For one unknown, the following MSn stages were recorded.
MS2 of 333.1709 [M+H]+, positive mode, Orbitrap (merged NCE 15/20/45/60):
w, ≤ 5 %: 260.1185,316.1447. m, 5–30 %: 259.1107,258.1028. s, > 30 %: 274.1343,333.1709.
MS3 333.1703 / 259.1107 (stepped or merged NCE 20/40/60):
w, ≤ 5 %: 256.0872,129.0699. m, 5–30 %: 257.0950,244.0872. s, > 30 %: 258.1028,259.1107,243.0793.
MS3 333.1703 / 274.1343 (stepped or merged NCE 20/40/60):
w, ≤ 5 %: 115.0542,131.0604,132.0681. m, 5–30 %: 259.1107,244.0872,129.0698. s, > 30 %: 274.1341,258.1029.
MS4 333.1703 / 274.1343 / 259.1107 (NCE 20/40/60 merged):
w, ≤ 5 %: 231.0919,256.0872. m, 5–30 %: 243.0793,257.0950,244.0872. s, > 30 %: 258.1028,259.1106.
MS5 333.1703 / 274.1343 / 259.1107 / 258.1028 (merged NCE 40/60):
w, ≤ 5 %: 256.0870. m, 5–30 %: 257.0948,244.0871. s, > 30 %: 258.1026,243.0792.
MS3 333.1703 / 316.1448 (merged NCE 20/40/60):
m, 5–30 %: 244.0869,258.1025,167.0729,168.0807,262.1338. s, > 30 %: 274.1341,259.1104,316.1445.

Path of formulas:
C20H21N4O+, minus C2H5NO gives C18H16N3+, minus CH3 gives C17H13N3+, minus H gives C17H12N3+
C20H21N4O+, minus H3N gives C20H18N3O+
- Based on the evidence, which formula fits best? C20H20N4O
- Can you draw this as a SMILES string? c1cccc2c1n(C)c1nc(-c3ccc(C)cc3)c(CCC(N)=O)n21
- Which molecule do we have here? 3-[9-methyl-2-(4-methylphenyl)-9H-imidazo[1,2-a]benzimidazol-3-yl]propanamide
